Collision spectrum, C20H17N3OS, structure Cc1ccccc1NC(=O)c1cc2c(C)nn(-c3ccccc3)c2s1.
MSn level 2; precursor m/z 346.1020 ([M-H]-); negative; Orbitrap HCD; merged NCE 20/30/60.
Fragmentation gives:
94.983   36 / 136.009   2 (C6H4N2S-) / 172.022   5 / 213.048   100 (C12H9N2S-) / 346.101   22 (C20H16N3OS-)
